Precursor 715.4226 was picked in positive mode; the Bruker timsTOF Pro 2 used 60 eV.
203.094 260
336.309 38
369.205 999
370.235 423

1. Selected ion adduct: [2M+Na]+
2. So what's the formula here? C19H27FN4O
